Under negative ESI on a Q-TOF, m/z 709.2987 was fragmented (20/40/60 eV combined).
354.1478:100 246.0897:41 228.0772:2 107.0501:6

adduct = [2M-H]-
formula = C19H21N3O4
precursor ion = C38H41N6O8-
fragments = 354.1478 C19H20N3O4-; 246.0897 C12H12N3O3-; 107.0501 C7H7O-
smiles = Cc1cccc(OCC(O)CNC(=O)c2ccc3c(c2)[nH]c(=O)n3C)c1
